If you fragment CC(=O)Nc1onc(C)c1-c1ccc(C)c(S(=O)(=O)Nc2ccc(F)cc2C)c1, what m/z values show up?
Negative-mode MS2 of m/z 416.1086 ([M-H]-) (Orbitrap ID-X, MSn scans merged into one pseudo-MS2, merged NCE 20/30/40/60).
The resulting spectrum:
124.0568 (22) C7H7FN-
144.0819 (19) C10H10N-
187.0638 (52)
331.0918 (51) C17H16FN2O2S-
347.0868 (49) C17H16FN2O3S-
374.0976 (65) C18H17FN3O3S-
375.0817 (20)
416.1088 (100) C20H19FN3O4S-
